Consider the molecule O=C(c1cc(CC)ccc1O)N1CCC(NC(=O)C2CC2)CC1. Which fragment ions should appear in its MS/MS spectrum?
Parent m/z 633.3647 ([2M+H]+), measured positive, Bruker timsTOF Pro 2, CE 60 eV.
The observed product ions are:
```
    84.081 : 11% C5H10N+
    149.060 : 77% C9H9O2+
    169.134 : 100% C9H17N2O+
    249.160 : 3% C14H21N2O2+
```
CCS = 239.2
